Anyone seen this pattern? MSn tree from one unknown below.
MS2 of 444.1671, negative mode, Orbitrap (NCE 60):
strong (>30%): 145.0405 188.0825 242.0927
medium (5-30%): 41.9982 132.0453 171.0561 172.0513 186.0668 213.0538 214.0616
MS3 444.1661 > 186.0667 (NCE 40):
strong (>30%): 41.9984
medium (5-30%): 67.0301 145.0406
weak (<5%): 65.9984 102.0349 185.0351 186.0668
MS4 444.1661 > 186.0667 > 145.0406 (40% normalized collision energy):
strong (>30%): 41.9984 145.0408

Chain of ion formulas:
C24H22N5O4- -(C14H14N2O3)-> C10H8N3O- -(C2H3N)-> C8H5N2O-
1. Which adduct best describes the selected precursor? [M-H]-
2. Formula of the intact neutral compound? C24H23N5O4
3. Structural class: Organoheterocyclic compounds > Diazanaphthalenes > Benzodiazines
4. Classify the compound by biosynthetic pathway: Alkaloids > Anthranilic acid alkaloids
5. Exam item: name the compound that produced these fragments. Fumiquinazoline a
6. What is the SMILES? CC1NC2N(C1=O)c1ccccc1C2(O)CC1C(=O)NC(C)c2nc3ccccc3c(=O)n21
